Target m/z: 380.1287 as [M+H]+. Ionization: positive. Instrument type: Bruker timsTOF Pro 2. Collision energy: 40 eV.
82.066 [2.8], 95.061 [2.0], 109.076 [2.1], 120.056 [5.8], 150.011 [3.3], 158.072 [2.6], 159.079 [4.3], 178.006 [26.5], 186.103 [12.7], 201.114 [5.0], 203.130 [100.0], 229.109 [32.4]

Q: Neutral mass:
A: 379.1200
Q: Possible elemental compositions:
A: C14H19F6NO4 (-1.1 ppm), C20H18ClN5O (+3.8 ppm), C17H24F3NOS2 (-9.8 ppm); 121 CHNOPSFCl formulas within 10 ppm
Q: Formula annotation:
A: C20H18ClN5O
Q: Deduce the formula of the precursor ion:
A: C20H19ClN5O+
Q: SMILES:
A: c1c(C(=O)N2CCC(c3nnc4ccccn34)CC2)[nH]c2ccc(Cl)cc12
